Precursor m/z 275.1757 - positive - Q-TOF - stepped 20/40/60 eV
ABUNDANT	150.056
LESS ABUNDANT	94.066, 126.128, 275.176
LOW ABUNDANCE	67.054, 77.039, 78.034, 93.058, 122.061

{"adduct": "[M+H]+", "neutral_mass": "274.1681", "precursor_ion": "C16H23N2O2+", "formula": "C16H22N2O2", "rdbe": "7", "smiles": "Cc1cc(C)c(C(=O)N2CC3CCCCC3C2)c(=O)[nH]1"}
